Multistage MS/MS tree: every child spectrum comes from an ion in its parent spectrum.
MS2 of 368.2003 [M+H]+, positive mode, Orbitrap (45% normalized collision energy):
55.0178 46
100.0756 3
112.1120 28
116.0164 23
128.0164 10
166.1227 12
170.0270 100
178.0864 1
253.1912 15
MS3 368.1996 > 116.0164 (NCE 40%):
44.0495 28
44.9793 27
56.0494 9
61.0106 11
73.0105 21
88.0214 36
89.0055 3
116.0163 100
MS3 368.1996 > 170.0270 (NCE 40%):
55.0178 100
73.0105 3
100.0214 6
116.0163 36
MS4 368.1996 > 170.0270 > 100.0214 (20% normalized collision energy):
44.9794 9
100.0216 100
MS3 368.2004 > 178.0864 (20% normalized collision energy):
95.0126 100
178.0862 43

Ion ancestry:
C18H30N3O3S+ -(C14H24N2O2)-> C4H6NOS+
C18H30N3O3S+ -(C11H22N2O)-> C7H8NO2S+ -(C3H2O2)-> C4H6NS+
C18H30N3O3S+ -(C8H18N2OS)-> C10H12NO2+
formula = C18H29N3O3S
smiles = Cc1csc(=O)n1CCC(=O)N1CCC(CCN2CCOCC2)CC1
